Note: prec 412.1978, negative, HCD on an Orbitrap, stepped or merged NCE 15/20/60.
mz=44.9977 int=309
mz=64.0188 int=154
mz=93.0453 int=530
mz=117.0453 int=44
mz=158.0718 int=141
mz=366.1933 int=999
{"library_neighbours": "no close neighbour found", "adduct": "[M+HCOO]-", "candidate_formulas": "C20H33NOS2 (-2.1 ppm), C16H30FNO7 (-2.8 ppm), C12H26F5N5O2 (-2.9 ppm), C20H25N5O2 (-3.3 ppm), C12H27ClFN9O (-4.1 ppm); 18 CHNOPSFCl formulas within 5 ppm", "formula": "C20H25N5O2", "fragments": "366.1933 C20H24N5O2-, 158.0718 C9H8N3-, 93.0453 C5H5N2-, 64.0188 C4H2N-", "smiles": "C1CC(NC(=O)c2cnn(-c3ccncc3)c2C)C(C)CN1C(=O)C1CC1"}
